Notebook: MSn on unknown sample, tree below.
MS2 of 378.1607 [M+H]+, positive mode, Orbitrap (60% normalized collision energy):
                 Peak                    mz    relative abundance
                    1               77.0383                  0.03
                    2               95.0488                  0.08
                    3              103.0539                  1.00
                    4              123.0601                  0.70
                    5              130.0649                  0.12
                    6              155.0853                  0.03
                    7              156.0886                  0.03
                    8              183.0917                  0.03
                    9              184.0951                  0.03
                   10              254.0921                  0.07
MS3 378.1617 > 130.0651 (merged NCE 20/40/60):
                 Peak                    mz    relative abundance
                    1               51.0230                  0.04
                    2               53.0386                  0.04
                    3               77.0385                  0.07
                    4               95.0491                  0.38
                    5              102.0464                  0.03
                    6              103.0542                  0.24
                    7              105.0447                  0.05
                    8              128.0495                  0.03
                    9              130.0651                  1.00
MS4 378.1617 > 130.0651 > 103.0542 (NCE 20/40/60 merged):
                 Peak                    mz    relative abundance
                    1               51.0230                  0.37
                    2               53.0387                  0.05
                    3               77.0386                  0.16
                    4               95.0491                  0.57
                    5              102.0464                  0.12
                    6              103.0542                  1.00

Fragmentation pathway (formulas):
C22H21FN3O2+ -(C13H13FN2O2)-> C9H8N+ -(CHN)-> C8H7+
FORMULA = C22H20FN3O2
SMILES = c1(C2=C(NCCc3ccc(F)cc3)C(=O)N(C)C2=O)c(C)[nH]c2ccccc12
NAME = IM-12
